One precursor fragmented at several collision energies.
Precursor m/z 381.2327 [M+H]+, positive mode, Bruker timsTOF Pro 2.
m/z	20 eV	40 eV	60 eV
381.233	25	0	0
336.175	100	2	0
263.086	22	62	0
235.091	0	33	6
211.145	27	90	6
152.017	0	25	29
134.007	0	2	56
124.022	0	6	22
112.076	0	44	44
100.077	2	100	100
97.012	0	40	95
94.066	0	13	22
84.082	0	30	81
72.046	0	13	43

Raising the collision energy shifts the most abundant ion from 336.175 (C17H26N3O2S+) to 100.077 (C5H10NO+).
{"formula": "C19H32N4O2S", "smiles": "CCN(CC)C(=O)N1CCCC(C(=O)NCC(c2cccs2)N(C)C)C1"}
